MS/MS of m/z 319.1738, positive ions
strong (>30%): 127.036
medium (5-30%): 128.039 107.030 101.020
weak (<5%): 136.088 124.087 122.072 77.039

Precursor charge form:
[M+H]+
Formulas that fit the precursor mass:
C16H27FO3S (+0.1 ppm), C17H20F2N4 (+2.9 ppm), C11H22F4N4O2 (-4.3 ppm); 27 CHNOPSFCl formulas within 10 ppm
State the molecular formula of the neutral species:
C17H20F2N4
Assigned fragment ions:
127.036 C7H5F2+; 107.030 C7H4F+
Identify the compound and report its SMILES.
Fc1ccc(CN2CCCC(c3nncn3C3CC3)C2)cc1F
Name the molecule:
3-(4-cyclopropyl-4H-1,2,4-triazol-3-yl)-1-[(3,4-difluorophenyl)methyl]piperidine
Instrument:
Bruker timsTOF Pro 2
CE:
60 eV
Collision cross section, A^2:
172.9
